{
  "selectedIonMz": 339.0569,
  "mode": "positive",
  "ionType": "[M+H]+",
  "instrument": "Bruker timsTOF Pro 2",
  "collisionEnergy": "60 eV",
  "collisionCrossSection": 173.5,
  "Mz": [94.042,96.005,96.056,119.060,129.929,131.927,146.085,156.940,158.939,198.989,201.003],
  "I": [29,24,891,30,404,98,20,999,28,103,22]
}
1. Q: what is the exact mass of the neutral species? 338.0491
2. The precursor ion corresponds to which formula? C12H16BrN6O+
3. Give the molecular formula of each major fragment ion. 198.989 C7H8BrN2+; 156.940 C4H2BrN2+; 119.060 C7H7N2+; 96.056 C4H6N3+
4. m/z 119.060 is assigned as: C7H7N2+
5. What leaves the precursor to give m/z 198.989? C5H8N4O
6. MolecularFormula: C12H15BrN6O
7. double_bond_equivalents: 8
8. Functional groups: amide, pyrimidine, aryl bromide
9. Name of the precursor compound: 5-bromo-2-(propan-2-yl)-N-[1-(1H-1,2,4-triazol-3-yl)ethyl]pyrimidine-4-carboxamide
10. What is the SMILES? CC(C)c1ncc(Br)c(C(=O)NC(C)c2nc[nH]n2)n1
